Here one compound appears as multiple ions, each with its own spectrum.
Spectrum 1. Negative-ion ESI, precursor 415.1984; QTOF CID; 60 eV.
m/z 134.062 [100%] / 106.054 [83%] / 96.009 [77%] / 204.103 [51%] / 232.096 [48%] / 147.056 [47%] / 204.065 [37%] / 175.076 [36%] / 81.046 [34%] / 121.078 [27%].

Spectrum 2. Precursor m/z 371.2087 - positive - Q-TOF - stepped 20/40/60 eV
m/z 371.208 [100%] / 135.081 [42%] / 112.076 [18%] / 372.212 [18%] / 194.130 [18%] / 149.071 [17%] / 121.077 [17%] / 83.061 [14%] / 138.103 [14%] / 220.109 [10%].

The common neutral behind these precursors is 370.2002 from 415.1984 as [M+HCOO]-, 370.2014 from 371.2087 as [M+H]+.
- Identify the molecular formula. C20H26N4O3
- Main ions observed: from the [M+HCOO]- precursor, 204.103 C12H14NO2-, 147.056 C8H7N2O-, 134.062 C8H8NO-, 106.054 C6H6N2-, 96.009 C4H2NO2-
- Write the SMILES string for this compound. c1(CNC(=O)C2CC(=O)N(CC)C2c2nccn2C)cc(C)cc(OC)c1
